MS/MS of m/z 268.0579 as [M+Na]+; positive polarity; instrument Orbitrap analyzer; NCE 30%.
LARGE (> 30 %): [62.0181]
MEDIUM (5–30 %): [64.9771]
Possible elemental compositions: C13H11NO4 (-0.5 ppm), C7H12N5O3P (+3.7 ppm), C6H17ClN3O3P (-3.8 ppm), C8H11F4NO3 (+4.8 ppm); 9 CHNOPSFCl formulas within 5 ppm. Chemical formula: C13H11NO4.
